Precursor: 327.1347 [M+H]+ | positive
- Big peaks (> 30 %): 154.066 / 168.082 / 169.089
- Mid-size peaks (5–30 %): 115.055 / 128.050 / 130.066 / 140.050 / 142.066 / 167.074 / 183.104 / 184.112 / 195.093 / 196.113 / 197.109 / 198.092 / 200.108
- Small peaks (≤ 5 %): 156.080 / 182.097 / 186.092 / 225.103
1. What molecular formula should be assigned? C18H18N2O4
2. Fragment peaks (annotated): 169.089 C12H11N+; 168.082 C12H10N+; 154.066 C11H8N+
3. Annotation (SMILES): O=C(O)C1CN(C(=O)c2cc(C3CC3)nc3ccccc23)CCO1
4. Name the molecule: 4-(2-cyclopropylquinoline-4-carbonyl)morpholine-2-carboxylic acid
5. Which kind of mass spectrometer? Bruker timsTOF Pro 2
6. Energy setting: 60 eV
7. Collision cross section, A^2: 175.8
